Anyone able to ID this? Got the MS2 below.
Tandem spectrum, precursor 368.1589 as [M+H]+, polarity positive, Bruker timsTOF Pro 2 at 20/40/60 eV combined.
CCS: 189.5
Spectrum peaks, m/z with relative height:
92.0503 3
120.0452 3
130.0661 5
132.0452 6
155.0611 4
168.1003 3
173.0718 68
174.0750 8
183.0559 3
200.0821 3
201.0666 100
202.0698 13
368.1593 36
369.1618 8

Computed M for [M+H]+: 368.1589 - 1.0073 = 367.1516
A 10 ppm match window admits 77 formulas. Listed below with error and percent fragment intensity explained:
C13H18FN9O3 -0.1 ppm, 96%
C14H22N7O3P -1.5 ppm, 96%
C18H20F3N3O2 +2.3 ppm, 96%
C16H17N9O2 +3.0 ppm, 96%
Coverage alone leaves C18H20F3N3O2 and C16H17N9O2 tied. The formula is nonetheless C18H20F3N3O2 (+2.3 ppm, RDBE 9).
Fragment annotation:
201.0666 C11H9N2O2+, loss of C7H12F3N
168.1003 C7H13F3N+, loss of C11H8N2O2
Bond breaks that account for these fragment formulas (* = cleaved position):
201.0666 *C(=O)CCc1nc2ccccc2c(=O)[nH]1
168.1003 *NC1CCCC(C(F)(F)F)C1
Result: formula C18H20F3N3O2, SMILES O=C(CCc1nc2ccccc2c(=O)[nH]1)NC1CCCC(C(F)(F)F)C1
